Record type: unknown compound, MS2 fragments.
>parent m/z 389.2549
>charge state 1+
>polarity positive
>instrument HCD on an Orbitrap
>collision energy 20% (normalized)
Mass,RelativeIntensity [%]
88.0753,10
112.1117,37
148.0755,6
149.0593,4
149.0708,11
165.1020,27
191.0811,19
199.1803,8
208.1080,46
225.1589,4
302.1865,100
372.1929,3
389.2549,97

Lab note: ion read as [M+H]+, so M = 389.2549 - 1.0073 = 388.2476 Da.
We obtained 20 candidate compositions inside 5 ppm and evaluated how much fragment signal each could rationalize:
C21H32N4O3 +0.5 ppm, 99%
C14H32N10OS -1.3 ppm, 89%
C15H33N8O2P +3.1 ppm, 92%
Scoring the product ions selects C21H32N4O3 (mass error +0.5 ppm, RDBE 8).
The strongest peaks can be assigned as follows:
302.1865 C17H24N3O2+, loss of morpholine (C4H9NO)
208.1080 C10H14N3O2+, loss of C11H19NO
191.0811 C10H11N2O2+, loss of C11H22N2O
165.1020 C9H13N2O+, loss of C12H20N2O2
112.1117 C7H14N+, loss of C14H19N3O3
So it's CC(=O)Nc1cccc(CNC(=O)NCC2(N3CCOCC3)CCCCC2)c1, which fits C21H32N4O3.
